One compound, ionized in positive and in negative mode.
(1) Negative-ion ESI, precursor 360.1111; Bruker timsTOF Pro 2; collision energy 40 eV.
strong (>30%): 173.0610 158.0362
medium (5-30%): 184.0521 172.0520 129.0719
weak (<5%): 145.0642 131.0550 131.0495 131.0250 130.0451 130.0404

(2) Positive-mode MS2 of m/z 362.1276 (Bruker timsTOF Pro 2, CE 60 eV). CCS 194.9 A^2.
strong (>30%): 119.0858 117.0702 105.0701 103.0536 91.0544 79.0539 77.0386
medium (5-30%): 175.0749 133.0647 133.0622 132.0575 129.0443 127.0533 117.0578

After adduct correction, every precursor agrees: 361.1184 from 360.1111 as [M-H]-; 361.1203 from 362.1276 as [M+H]+.
formula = C19H15N5O3
fragments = from the [M+H]+ precursor, 175.0749 C11H11O2+, 133.0647 C9H9O+, 117.0702 C9H9+, 79.0539 C6H7+, 77.0386 C6H5+
smiles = c1cc(NC(=O)c2cc(=O)c3ccc(C)c(C)c3o2)ccc1-n1ncnn1
